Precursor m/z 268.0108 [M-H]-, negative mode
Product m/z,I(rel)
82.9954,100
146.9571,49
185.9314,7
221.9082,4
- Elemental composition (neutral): C11H11NO3S2
- Which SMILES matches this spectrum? CN(c1ccc(O)cc1)S(=O)(=O)c1cccs1
- Instrument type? Orbitrap ID-X
- Energy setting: 30% (normalized)
